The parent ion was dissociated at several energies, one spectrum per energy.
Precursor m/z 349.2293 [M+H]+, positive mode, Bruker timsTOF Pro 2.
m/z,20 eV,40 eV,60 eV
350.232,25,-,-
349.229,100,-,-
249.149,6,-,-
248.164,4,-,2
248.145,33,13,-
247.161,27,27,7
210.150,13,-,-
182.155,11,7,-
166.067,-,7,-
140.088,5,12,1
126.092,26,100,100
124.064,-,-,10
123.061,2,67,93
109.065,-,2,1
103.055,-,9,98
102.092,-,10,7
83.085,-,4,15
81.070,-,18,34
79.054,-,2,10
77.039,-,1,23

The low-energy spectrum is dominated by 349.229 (C20H30FN2O2+), the high-energy spectrum by 126.092 (C7H12NO+).
Q: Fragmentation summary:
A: 248.145 C15H19FNO+; 247.161 C15H20FN2+; 210.150 C12H20NO2+; 182.155 C11H20NO+; 140.088 C8H11FN+; 126.092 C7H12NO+; 123.061 C8H8F+; 103.055 C8H7+
Q: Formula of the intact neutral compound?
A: C20H29FN2O2
Q: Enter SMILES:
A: CC(C)(C)C(=O)NC1CCC(C(=O)NCCc2cccc(F)c2)CC1
